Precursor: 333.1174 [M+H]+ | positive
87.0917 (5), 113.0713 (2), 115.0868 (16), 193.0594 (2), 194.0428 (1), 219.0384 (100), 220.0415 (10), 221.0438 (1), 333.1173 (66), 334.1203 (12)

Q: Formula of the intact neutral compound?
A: C13H15F3N4O3
Q: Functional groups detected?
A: lactam, urea, pyridine, piperazine, trifluoromethyl
Q: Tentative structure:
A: CC1C(=O)NCCN1C(=O)Nc1ccnc(OCC(F)(F)F)c1
Q: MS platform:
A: Bruker timsTOF Pro 2
Q: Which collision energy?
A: 20 eV
Q: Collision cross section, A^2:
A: 178.3
